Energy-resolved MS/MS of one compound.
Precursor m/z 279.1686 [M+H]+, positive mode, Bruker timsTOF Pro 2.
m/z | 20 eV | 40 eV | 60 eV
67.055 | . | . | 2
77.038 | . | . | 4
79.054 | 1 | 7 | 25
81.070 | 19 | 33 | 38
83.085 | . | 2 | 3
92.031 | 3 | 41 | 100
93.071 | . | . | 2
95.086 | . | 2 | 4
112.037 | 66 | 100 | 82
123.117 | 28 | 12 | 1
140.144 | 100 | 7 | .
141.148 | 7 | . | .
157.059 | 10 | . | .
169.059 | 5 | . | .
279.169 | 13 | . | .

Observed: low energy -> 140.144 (C9H18N+) base peak; high energy -> 92.031 (C3H4F2N+) base peak.
FRAGMENTS	157.059 C4H8F3N2O+, 140.144 C9H18N+, 123.117 C9H15+, 112.037 C3H5F3N+, 92.031 C3H4F2N+, 81.070 C6H9+, 79.054 C6H7+
FORMULA	C13H21F3N2O
SMILES	C(NCC(F)(F)F)C(=O)NC1CC1C1CCCCC1
